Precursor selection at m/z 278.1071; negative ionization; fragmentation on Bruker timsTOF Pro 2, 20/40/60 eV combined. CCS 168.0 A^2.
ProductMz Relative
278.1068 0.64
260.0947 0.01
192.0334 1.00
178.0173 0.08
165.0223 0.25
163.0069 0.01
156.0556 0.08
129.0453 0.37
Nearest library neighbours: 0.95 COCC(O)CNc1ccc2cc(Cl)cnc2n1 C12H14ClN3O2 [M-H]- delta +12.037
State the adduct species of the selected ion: [M-H]-
Which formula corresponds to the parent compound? C14H18ClN3O
Connectivity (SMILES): CC(C)C(C)(O)CNc1ccc2cc(Cl)cnc2n1
State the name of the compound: 1-[(6-chloro-1,8-naphthyridin-2-yl)amino]-2,3-dimethylbutan-2-ol
